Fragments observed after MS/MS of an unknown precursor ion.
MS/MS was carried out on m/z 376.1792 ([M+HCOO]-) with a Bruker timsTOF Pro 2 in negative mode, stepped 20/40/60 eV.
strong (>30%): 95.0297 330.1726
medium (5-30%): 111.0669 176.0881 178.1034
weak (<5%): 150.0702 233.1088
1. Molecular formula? C17H22FN5O
2. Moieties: amide; benzene ring; aryl fluoride
3. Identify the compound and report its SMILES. c1(F)ccc(C(C2CC2)N(C)C(=O)Cn2nnnc2C(C)C)cc1
